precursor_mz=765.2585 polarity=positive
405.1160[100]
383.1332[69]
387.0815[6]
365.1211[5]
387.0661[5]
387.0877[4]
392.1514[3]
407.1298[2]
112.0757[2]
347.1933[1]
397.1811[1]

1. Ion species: [2M+H]+
2. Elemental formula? C17H17F3N4O3
3. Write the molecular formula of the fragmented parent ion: C34H35F6N8O6+
4. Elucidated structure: O=C(Nc1cnn(-c2ccccc2)c1C(F)(F)F)NC1CCC(C(=O)O)C1
5. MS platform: Bruker timsTOF Pro 2
6. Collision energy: 20 eV
7. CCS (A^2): 259.8
